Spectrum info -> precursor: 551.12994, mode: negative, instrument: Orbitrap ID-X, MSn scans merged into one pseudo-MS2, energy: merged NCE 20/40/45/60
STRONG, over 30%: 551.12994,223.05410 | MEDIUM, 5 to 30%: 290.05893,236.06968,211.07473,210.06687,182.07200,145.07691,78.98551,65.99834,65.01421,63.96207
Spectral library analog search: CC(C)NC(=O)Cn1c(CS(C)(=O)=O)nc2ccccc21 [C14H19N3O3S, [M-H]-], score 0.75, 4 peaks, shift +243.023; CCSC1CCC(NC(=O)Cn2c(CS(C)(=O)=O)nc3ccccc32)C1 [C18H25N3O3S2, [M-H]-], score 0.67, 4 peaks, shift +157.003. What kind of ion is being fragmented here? [M-H]-. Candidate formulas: C21H29ClN2O13 (+2.5 ppm), C26H22F2N6O4S (-3.5 ppm), C24H16F4N10O2 (-3.9 ppm), C22H25ClF4N4O6 (-4.8 ppm); 366 CHNOPSFCl formulas within 5 ppm. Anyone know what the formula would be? C26H22F2N6O4S. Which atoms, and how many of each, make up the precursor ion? C26H21F2N6O4S-. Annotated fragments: 145.07691 C9H9N2-, 78.98551 CH3O2S-, 63.96207 O2S-. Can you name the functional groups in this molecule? ketone; aniline nitrogen; sulfonamide; benzene ring; pyridine; indole; pyrazole. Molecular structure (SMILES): Cc1cc2cc(C(=O)c3cnn(-c4cnc(Oc5c(F)cccc5F)cc4C)c3N)[nH]c2cc1NS(C)(=O)=O.
